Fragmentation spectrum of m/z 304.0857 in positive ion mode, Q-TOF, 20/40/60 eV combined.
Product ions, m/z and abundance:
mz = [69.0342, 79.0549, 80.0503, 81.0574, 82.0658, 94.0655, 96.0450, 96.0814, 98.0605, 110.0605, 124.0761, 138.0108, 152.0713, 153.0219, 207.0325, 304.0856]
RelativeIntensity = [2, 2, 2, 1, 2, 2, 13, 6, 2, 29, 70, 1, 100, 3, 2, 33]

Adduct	[M+H]+
Formula	C15H14ClN3O2
Smiles	Cc1cnc(CCCc2nc(-c3ccccc3Cl)no2)o1
